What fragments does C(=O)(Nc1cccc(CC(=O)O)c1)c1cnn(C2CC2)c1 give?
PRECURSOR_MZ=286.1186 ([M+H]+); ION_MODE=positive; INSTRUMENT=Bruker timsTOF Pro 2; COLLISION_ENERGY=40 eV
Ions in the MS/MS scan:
ion at 77.0392, 0.03 = C6H5+; ion at 95.0245, 0.09 = C4H3N2O+; ion at 104.0502, 0.05 = C7H6N+; ion at 132.0448, 1.00 = C8H6NO+; ion at 135.0557, 0.57 = C7H7N2O+; ion at 199.0745, 0.02
CCS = 169.1
